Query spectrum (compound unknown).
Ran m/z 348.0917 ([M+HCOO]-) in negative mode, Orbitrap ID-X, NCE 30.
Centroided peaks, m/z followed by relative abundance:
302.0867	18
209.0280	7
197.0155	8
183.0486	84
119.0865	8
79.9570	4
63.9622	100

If [M+HCOO]- is correct, the neutral compound is 348.0917 - 44.9982 = 303.0935 Da.
Accurate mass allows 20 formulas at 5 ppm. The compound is C16H17NO3S (+1.9 ppm, 9 rings plus double bonds).
Top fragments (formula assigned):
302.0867 C16H16NO3S-, loss of formic acid from the adduct (CH2O2)
209.0280 C10H9O3S-, loss of C7H9NO2
197.0155 C8H7NO3S-, loss of C9H11O2
183.0486 C9H11O2S-, loss of C8H7NO3
63.9622 O2S-, loss of C17H18NO3
The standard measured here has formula C16H17NO3S and structure Cc1ccc(CS(=O)(=O)CC(=O)Nc2ccccc2)cc1.
